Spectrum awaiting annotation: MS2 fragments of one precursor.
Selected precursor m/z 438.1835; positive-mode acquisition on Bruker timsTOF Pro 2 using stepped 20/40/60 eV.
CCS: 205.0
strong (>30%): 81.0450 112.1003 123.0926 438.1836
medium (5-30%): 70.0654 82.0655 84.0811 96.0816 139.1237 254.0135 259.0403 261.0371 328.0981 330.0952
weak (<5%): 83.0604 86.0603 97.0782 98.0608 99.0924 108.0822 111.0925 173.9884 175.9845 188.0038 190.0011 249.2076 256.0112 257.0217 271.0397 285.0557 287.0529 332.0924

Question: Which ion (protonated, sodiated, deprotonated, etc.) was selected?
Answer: [M+H]+
Question: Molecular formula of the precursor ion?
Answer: C21H30Cl2N5O+
Question: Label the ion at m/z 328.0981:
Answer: C15H20Cl2N3O+
Question: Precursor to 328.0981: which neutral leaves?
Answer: C6H10N2
Question: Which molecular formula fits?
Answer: C21H29Cl2N5O
Question: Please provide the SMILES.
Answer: CC(C(=O)Nc1cccc(Cl)c1Cl)N1CCCN(Cc2nccn2C(C)C)CC1
